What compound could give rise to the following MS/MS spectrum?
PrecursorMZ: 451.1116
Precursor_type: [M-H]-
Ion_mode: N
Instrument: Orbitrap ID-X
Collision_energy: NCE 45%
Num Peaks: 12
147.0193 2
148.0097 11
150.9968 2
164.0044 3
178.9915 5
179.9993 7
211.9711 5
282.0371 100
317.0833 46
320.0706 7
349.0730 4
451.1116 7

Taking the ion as [M-H]-, the neutral mass is 451.1116 + 1.0073 = 452.1189 Da.
Formula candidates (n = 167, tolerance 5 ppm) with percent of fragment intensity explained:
C19H24N4O5S2 +0.1 ppm, 100%
C17H18F2N8O3S -0.4 ppm, 97%
C15H20F3N6O5P +0.9 ppm, 100%
C19H21F5N2O3S -0.9 ppm, 97%
Rather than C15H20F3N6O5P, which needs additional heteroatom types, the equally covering C19H24N4O5S2 is selected (+0.1 ppm, RDBE 10).
Sub-formulas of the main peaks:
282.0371 C11H12N3O2S2-, loss of C8H11NO3
148.0097 C7H4N2S-, loss of C12H19N2O5S
Note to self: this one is COCCN1CC(C(=O)Nc2nc3ccc(S(=O)(=O)N4CCCC4)cc3s2)CC1=O, C19H24N4O5S2.
